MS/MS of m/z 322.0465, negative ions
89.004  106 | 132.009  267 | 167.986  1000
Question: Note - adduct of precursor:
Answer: [M-H]-
Question: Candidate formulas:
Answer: C13H13ClF3NO3 (+0.5 ppm), C8H16ClF2N3O4S (+6.1 ppm), C14H14NO6P (-6.5 ppm), C14H6FN7O2 (-9.1 ppm); 83 CHNOPSFCl formulas within 10 ppm
Question: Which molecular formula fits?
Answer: C13H13ClF3NO3
Question: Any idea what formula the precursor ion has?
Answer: C13H12ClF3NO3-
Question: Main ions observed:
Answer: 167.986 C7H3ClNO2-; 132.009 C7H2NO2-; 89.004 C6HO-
Question: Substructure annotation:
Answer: amide, benzene ring, trifluoromethyl, aryl chloride
Question: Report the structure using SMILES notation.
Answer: O=C(Nc1ccc(OCC(F)(F)F)c(Cl)c1)C1CCCO1
Question: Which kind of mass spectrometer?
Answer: Bruker timsTOF Pro 2
Question: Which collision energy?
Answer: 60 eV
Question: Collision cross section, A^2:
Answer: 170.9
